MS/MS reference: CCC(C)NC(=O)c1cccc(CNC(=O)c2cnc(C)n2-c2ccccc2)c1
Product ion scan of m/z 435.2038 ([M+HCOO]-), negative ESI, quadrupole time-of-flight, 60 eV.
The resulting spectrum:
296.1416[48]; 231.1311[6]; 231.1178[4]; 203.1181[4]; 198.0662[23]; 182.0976[34]; 180.0827[3]; 158.0460[3]; 157.0762[17]; 157.0702[3]
106.0402[3]; 102.0339[4]; 94.0374[4]; 92.0505[100]; 81.0457[76]; 77.0417[3]
Collision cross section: 200.4
